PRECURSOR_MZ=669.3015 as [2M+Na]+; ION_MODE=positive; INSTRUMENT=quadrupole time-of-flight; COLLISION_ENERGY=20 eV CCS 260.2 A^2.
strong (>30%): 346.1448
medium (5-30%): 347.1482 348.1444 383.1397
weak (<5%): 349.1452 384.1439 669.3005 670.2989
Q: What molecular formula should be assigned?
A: C17H25NO3S
